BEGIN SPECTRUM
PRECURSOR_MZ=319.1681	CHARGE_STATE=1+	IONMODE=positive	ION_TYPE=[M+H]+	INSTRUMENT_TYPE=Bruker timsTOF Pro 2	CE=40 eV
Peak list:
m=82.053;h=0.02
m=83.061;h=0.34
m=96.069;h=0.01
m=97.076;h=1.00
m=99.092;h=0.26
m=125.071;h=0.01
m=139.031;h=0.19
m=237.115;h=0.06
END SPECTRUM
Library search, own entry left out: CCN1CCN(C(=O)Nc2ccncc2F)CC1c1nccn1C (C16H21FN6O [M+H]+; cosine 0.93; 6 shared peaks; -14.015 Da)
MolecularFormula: C15H19FN6O
double_bond_equivalents: 9
Putative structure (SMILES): CN1CCN(C(=O)Nc2ccncc2F)CC1c1nccn1C
